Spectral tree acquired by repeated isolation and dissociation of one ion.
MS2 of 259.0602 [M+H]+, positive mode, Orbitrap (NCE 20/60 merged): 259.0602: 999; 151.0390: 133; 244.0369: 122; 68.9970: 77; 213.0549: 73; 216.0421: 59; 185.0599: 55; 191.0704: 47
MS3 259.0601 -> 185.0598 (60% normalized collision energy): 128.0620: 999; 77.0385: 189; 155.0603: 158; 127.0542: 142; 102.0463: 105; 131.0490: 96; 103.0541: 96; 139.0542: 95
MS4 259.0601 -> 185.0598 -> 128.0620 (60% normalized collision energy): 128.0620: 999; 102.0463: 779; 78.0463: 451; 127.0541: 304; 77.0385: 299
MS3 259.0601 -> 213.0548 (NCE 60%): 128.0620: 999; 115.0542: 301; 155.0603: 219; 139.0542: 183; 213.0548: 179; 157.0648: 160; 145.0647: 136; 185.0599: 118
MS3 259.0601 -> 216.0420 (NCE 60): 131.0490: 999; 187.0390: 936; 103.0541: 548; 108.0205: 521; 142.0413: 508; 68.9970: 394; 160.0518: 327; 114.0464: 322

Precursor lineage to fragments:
C14H11O5+ -(C2H2O3)-> C12H9O2+
C14H11O5+ -(CH2O2)-> C13H9O3+
C14H11O5+ -(C2H3O)-> C12H8O4+
Identify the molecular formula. C14H10O5. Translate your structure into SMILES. Cc1cc(O)cc2oc3cc(O)cc(O)c3c(=O)c12. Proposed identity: Norlichexanthone.
